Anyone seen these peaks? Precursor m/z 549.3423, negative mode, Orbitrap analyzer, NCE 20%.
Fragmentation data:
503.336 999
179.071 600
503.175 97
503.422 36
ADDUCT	[M+HCOO]-
CANDIDATE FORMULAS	C25H48F4O5 (+0.6 ppm), C24H49FN6S2 (-0.6 ppm), C30H48O6 (-2.0 ppm), C26H44F4N4O (-2.0 ppm), C22H48F3N4O3P (+4.9 ppm); 35 CHNOPSFCl formulas within 5 ppm
FORMULA	C30H48O6
FRAGMENTS	503.336 C30H47O6-
NP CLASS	Terpenoids; Triterpenoids; Ursane and Taraxastane triterpenoids
GROUPS	carboxylic acid; alcohol
NAME	Myrianthic acid
SMILES	C(O)C1(C)C(O)C(O)CC2(C)C1CCC1(C)C2CC=C2C3C(C(=O)O)(CCC(C)C3(C)O)CCC21C
REPORTED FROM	Rubus coreanus, Rosa laevigata and others
